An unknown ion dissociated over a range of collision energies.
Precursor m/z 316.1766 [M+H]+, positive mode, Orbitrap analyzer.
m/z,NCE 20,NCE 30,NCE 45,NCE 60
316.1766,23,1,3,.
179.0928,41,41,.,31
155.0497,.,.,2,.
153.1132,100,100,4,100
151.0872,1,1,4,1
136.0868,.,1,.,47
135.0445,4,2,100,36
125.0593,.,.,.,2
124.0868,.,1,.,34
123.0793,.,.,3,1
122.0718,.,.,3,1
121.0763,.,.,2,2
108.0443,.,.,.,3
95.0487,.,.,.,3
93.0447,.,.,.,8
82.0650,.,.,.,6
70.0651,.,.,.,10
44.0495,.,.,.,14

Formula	C16H21N5O2
Smiles	CCOc1ccc(NC(=O)NCc2nccc(N(C)C)n2)cc1
